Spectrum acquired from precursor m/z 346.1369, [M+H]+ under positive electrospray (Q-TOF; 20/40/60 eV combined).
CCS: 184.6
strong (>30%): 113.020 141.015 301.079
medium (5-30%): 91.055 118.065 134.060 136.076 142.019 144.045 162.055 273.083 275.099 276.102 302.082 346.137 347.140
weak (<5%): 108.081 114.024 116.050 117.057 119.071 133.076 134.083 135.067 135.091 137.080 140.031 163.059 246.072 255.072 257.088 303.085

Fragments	301.079 C16H11F2N2O2+; 275.099 C15H13F2N2O+; 273.083 C15H11F2N2O+; 144.045 C9H6NO+; 141.015 C7H3F2O+; 134.060 C8H8NO+; 118.065 C8H8N+; 113.020 C6H3F2+
Neutral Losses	C2H7N (dimethylamine or ethylamine) to 301.079
Formula	C18H17F2N3O2
Rdbe	11
Groups	amide; urea; benzene ring; aryl fluoride
Smiles	CCNC(=O)N1CCc2ccc(NC(=O)c3cc(F)cc(F)c3)cc21
